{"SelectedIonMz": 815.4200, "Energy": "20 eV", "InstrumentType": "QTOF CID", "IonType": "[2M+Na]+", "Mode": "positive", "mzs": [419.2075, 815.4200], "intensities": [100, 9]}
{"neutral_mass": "396.2161", "formula": "C22H28N4O3"}
